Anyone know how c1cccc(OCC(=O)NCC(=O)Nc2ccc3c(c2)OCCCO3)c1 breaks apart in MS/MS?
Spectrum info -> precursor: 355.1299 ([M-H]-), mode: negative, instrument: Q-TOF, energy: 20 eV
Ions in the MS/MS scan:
Ion m/z;height
71.013;3
92.050;4
93.035;34
134.061;19
146.061;4
150.056;35
162.055;3
164.072;32
190.051;24
192.067;11
219.078;52
221.093;21
222.077;80
261.088;45
297.125;48
355.131;100
